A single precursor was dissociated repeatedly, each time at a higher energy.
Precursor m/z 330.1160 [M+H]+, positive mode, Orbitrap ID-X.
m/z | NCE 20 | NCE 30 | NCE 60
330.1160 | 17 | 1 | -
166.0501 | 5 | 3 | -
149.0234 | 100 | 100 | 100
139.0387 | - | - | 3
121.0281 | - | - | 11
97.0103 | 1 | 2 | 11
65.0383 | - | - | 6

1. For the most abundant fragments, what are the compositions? 149.0234 C8H5O3+; 121.0281 C7H5O2+; 97.0103 C5H5S+
2. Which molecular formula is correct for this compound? C18H19NO3S
3. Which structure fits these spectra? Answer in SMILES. c1cc(C(=O)NCC2(c3ccsc3)CCCC2)cc2c1OCO2
